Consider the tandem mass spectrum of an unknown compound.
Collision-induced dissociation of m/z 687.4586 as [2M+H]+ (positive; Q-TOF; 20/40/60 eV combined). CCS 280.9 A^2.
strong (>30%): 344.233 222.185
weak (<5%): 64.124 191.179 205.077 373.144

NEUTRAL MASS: 343.2260
PRECURSOR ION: C40H59N6O4+
FRAGMENTS: 344.233 C20H30N3O2+, 222.185 C14H24NO+
FORMULA: C20H29N3O2
RDBE: 8
GROUPS: amide; pyridine
SMILES: O=C(CC1CCCCC1)NC1CCC(C(=O)Nc2cccnc2)CC1
